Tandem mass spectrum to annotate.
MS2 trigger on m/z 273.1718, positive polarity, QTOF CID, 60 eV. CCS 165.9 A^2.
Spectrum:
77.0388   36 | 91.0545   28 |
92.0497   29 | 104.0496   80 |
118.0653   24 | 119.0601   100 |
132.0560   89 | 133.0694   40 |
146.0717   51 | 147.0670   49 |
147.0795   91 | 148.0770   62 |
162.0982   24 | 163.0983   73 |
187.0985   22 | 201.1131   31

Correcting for [M+H]+, the parent compound comes out at 273.1718 - 1.0073 = 272.1645 Da.
We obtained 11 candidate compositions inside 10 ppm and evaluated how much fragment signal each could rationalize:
C15H20N4O +3.0 ppm, 92%
C13H25N2O2P -3.1 ppm, 49%
C14H25ClN2O -3.7 ppm, 38%
C14H24O5 +7.9 ppm, 21%
C8H17FN10 +8.7 ppm, 62%
Fragment-based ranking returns C15H20N4O; error = +3.0 ppm, RDBE = 8.
Annotated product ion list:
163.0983 C8H11N4+, loss of C7H10O
147.0670 C7H7N4+, loss of C8H14O
146.0717 C8H8N3+, loss of C7H13NO
132.0560 C7H6N3+, loss of C8H15NO
77.0388 C6H5+, loss of C9H16N4O
Substructures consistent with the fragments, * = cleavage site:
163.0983 *Nc1ccnc2c1c(C)nn2C
146.0717 *c1ccnc2c1c(C)nn2C
Candidate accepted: Cc1nn(C)c2nccc(NC3CCOC3C3CC3)c12, C15H20N4O.
